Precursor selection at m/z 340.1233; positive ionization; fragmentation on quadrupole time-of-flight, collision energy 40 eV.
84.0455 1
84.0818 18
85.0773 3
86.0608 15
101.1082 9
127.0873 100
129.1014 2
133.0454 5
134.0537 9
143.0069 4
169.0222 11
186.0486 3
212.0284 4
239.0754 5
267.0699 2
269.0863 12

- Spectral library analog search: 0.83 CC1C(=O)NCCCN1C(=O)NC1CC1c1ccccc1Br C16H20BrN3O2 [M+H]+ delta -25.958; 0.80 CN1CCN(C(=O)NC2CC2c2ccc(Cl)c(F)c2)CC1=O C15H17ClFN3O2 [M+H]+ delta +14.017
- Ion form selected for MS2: [M+H]+
- Candidate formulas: C16H19ClFN3O2 (+3.1 ppm), C13H17N5O6 (-5.5 ppm), C18H18N3O2P (+7.0 ppm), C11H17ClF3N7 (-7.6 ppm); 63 CHNOPSFCl formulas within 10 ppm
- Which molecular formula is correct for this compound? C16H19ClFN3O2
- Functional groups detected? lactam; urea; benzene ring; aryl fluoride; aryl chloride
- Compound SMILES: CC1C(=O)NCCCN1C(=O)NC1CC1c1c(F)cccc1Cl
